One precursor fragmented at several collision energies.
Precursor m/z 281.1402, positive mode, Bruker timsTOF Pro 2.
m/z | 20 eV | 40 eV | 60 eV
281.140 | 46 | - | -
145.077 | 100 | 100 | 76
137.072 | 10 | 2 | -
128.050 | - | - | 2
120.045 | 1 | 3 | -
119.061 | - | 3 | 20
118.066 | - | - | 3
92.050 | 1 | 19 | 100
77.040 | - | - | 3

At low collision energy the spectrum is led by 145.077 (C9H9N2+); at high energy, 92.050 (C6H6N+) takes over.
What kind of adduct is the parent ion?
[M+H]+
Assign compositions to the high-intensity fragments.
145.077 C9H9N2+, 137.072 C7H9N2O+, 119.061 C7H7N2+, 92.050 C6H6N+
Formula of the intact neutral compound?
C16H16N4O
Putative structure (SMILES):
Cc1cccc(C(=O)NC(C)c2nc3ccccc3[nH]2)n1
What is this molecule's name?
N-[1-(1H-1,3-benzodiazol-2-yl)ethyl]-6-methylpyridine-2-carboxamide
